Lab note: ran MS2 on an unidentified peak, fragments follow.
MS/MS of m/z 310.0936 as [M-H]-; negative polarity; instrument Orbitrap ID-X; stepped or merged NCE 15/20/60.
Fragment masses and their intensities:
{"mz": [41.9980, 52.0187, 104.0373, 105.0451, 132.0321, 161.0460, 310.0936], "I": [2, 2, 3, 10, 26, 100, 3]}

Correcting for [M-H]-, the parent compound comes out at 310.0936 + 1.0073 = 311.1009 Da.
Searched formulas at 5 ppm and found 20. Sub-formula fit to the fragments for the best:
C9H14N9O2P +0.2 ppm, 100%
C10H14ClN9O -0.3 ppm, 100%
C15H13N5O3 -3.1 ppm, 100%
C13H12F3N5O +4.8 ppm, 100%
Coverage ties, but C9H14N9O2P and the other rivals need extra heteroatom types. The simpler C15H13N5O3 is right (-3.1 ppm; RDBE 12).
Explained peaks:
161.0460 C7H5N4O-, loss of C8H7NO2
105.0451 C6H5N2-, loss of C9H7N3O3
Explained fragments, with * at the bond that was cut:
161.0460 *Nc1ccc2[nH]nnc(=O)c2c1
Match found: C15H13N5O3 / COc1ccc(NC(=O)Nc2ccc3[nH]nnc(=O)c3c2)cc1
